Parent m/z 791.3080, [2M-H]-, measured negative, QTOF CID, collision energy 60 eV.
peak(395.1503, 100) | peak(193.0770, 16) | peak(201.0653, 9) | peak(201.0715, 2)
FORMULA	C24H20N4O2
SMILES	O=C(Nc1cccc(N2CCCC2=O)c1)c1ccc(-n2cnc3ccccc32)cc1
